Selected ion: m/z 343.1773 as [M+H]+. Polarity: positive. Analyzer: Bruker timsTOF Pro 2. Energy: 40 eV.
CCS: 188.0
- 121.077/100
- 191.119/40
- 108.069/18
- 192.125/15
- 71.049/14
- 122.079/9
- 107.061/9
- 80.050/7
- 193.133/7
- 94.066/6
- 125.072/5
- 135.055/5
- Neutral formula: C18H22N4O3
- Precursor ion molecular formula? C18H23N4O3+
- Which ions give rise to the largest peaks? 193.133 C11H17N2O+; 191.119 C11H15N2O+; 121.077 C7H9N2+; 108.069 C6H8N2+; 107.061 C6H7N2+; 94.066 C6H8N+; 80.050 C5H6N+; 71.049 C4H7O+
- Annotated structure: COc1ncccc1NC(=O)N(Cc1ccncc1)CC1CCCO1
